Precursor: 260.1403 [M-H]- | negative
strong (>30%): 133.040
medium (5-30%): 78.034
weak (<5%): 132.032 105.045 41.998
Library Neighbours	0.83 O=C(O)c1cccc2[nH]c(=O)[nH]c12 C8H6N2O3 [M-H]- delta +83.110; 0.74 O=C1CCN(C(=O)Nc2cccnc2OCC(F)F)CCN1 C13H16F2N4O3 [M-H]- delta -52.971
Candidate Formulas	C14H19N3O2 (-0.6 ppm), C9H20ClN7 (+2.7 ppm), C7H19N9S (-3.2 ppm), C9H19F4N3O (+4.4 ppm), C11H20FN3O3 (-5.0 ppm)
Formula	C14H19N3O2
Diagnostic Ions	41.998 = cyanate
Smiles	N(CCCC(C)C)C(=O)c1[nH]c(=O)c(C#N)cc1C
Instrument	Orbitrap ID-X
Collision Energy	60% (normalized)
